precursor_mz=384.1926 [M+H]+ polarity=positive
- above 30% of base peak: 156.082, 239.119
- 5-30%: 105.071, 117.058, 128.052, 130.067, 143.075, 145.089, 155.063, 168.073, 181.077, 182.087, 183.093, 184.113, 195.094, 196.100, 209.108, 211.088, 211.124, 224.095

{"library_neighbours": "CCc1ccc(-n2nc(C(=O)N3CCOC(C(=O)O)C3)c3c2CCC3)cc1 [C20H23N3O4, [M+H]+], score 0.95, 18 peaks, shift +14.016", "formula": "C21H25N3O4", "smiles": "CCc1ccc(-n2nc(C(=O)N3CC(C)OC(C(=O)O)C3)c3c2CCC3)cc1", "instrument": "Bruker timsTOF Pro 2", "collision_energy": "60 eV", "ccs": "196.5"}
